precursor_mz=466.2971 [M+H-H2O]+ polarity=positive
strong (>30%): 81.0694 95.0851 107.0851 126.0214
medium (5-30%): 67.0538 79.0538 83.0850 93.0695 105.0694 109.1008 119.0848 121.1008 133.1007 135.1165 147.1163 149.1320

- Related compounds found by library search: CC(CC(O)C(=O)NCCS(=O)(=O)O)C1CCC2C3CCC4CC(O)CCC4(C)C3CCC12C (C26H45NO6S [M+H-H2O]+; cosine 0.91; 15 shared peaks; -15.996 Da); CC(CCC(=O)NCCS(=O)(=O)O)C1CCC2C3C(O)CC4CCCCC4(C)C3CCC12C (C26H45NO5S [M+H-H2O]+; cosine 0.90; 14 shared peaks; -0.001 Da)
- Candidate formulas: C23H47Cl2N3O3 (+1.9 ppm), C26H45NO5S (-3.0 ppm), C24H39F2N5O3 (-3.5 ppm); 37 CHNOPSFCl formulas within 5 ppm
- Anyone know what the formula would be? C26H45NO5S
- The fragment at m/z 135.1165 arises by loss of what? C16H29NO4S
- Assigned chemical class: Lipids and lipid-like molecules > Steroids and steroid derivatives
- Classify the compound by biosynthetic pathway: Terpenoids / Steroids / Cholane steroids
- functional_groups: amide; alcohol; sulfonic acid; steroid-type tetracycle
- Molecular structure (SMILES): CC(CCC(=O)NCCS(=O)(=O)O)C1CCC2C3CCC4CC(O)CCC4(C)C3CCC12C
- Identify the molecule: Taurolithocholic acid
- Organism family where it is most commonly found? Hominidae
- Which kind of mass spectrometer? Orbitrap ID-X
- Collision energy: 60% (normalized)
